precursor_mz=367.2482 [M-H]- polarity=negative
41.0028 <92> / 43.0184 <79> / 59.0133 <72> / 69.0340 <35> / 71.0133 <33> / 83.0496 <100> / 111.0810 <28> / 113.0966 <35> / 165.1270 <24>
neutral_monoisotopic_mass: 368.2563. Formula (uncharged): C21H36O5. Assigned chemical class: Eicosanoids. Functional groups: carboxylic acid, alcohol. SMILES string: CCCCCC(C)(O)C=CC1C(O)CC(O)C1CC=CCCCC(=O)O. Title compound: Carboprost. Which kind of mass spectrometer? Orbitrap ID-X. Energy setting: NCE 60.
